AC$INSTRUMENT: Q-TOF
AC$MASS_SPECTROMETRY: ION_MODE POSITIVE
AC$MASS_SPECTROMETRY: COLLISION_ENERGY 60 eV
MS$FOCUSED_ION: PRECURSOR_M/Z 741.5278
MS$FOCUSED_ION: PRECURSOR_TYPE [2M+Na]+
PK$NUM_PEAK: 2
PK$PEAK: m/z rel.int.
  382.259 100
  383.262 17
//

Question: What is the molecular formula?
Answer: C20H33N5O
